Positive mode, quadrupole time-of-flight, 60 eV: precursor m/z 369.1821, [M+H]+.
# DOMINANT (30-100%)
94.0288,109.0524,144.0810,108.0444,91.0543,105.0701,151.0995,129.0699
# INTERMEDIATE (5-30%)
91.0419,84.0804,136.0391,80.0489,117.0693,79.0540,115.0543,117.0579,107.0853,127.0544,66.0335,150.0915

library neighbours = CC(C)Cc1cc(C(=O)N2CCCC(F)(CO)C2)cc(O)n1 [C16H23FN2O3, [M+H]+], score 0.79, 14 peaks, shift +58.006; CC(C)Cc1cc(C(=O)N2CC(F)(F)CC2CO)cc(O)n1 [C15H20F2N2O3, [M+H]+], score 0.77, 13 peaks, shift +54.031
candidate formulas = C21H24N2O4 (+3.3 ppm), C19H26F2N2OS (+3.9 ppm), C13H28N4O6S (+5.1 ppm), C11H28N8O2S2 (-7.7 ppm), C14H29N2O7P (+9.7 ppm); 68 CHNOPSFCl formulas within 10 ppm
formula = C21H24N2O4
fragments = 144.0810 C10H10N+; 109.0524 C6H7NO+; 108.0444 C6H6NO+; 94.0288 C5H4NO+; 91.0543 C7H7+
smiles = CC(C)Cc1cc(C(=O)N2CC(C(=O)O)C(c3ccccc3)C2)cc(O)n1
